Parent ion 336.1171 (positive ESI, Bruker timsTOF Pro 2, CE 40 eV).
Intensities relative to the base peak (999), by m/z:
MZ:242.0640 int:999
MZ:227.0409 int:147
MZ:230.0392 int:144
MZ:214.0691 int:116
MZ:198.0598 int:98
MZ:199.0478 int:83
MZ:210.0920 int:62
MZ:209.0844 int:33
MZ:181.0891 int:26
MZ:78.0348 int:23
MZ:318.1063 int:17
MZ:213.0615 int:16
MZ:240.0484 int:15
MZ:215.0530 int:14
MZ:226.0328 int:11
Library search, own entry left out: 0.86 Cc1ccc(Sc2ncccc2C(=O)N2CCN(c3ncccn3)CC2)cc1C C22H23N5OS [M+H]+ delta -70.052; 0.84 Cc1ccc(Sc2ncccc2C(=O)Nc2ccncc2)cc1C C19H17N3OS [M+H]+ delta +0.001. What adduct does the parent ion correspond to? [M+H]+. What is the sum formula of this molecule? C19H17N3OS. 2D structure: Cc1ccc(Sc2ncccc2C(=O)Nc2ccccn2)cc1C.
